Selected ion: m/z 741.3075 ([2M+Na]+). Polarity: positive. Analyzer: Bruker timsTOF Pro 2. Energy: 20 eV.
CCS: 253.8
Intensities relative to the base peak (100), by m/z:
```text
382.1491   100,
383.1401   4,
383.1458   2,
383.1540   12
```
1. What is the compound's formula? C17H21N5O4
